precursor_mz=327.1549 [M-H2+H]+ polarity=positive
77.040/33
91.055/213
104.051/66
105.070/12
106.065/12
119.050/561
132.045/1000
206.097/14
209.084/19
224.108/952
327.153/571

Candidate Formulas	C13H26F2N2O3S (+0.2 ppm), C11H21ClN10 (-2.0 ppm), C16H20N6O2 (-4.6 ppm), C13H29O7P (-5.5 ppm), C11H20N8O4 (+7.7 ppm); 41 CHNOPSFCl formulas within 10 ppm
Formula	C16H20N6O2
Fragments	132.045 C8H6NO+, 119.050 C8H7O+, 91.055 C7H7+
Smiles	Cc1nc(NC(=O)c2ccc(CN3CCNC(=O)C3)cc2)nn1C
Instrument	Bruker timsTOF Pro 2
Collision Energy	20/40/60 eV combined
Ccs	179.3
